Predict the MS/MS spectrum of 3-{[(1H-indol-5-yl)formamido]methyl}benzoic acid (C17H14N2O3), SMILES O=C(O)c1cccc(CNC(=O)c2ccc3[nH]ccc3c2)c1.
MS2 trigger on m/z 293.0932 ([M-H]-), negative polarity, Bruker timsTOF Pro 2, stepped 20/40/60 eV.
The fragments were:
114.034 4 "C8H4N-"
115.042 17 "C8H5N-"
116.050 54 "C8H6N-"
141.046 4 "C9H5N2-"
159.056 2 "C9H7N2O-"
249.104 100 "C16H13N2O-"
293.094 45 "C17H13N2O3-"
